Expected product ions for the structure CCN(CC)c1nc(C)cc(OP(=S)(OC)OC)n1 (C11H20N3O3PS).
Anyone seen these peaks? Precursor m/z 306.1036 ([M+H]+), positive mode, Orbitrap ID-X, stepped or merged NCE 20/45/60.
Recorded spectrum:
mid-size peaks [5-30%]: [95.0602	136.0869	142.9926	109.0759]
big peaks [30-100%]: [108.0555	306.1043	67.0289	164.1184]
